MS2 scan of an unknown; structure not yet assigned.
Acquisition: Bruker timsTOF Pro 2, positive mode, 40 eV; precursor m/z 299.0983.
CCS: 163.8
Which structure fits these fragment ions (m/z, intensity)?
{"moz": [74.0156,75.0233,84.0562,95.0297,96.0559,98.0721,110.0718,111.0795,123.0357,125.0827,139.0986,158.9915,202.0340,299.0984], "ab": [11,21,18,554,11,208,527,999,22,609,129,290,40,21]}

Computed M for [M+H]+: 299.0983 - 1.0073 = 298.0910
47 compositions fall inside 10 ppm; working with C12H15FN4O2S (+3.5 ppm; RDBE 7).
Interpreting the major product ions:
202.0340 C8H9FNO2S+, loss of C4H7N3
158.9915 C6H4FO2S+, loss of C6H12N4
125.0827 C5H9N4+, loss of C7H7FO2S
98.0721 C4H8N3+, loss of C8H8FNO2S
95.0297 C6H4F+, loss of C6H12N4O2S
Fragment-to-structure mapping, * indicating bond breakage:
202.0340 *CN(C)S(=O)(=O)c1cccc(F)c1
158.9915 *S(=O)(=O)c1cccc(F)c1
98.0721 *c1nnc(C)n1C
95.0297 *c1cccc(F)c1
Candidate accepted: Cc1nnc(CN(C)S(=O)(=O)c2cccc(F)c2)n1C, C12H15FN4O2S.
